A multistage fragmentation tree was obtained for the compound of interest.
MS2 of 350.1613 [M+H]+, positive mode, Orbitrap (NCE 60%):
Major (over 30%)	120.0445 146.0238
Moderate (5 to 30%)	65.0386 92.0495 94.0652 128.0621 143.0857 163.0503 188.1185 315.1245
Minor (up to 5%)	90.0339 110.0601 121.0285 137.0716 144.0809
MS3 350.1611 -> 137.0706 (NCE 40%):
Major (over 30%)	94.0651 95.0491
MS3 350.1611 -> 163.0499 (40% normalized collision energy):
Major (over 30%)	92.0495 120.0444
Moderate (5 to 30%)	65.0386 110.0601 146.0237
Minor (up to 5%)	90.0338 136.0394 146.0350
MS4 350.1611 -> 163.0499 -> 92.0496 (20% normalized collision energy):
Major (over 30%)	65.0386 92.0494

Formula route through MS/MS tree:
C19H20N5O2+ -(C12H11N3O)-> C7H9N2O+
C19H20N5O2+ -(C11H13N3)-> C8H7N2O2+ -(C2HNO2)-> C6H6N+
Formula: C19H19N5O2
Smiles: c1(NC(=O)c2ccc(NC(N)=O)cc2)cc(-c2cc(C)cc(C)c2)[nH]n1
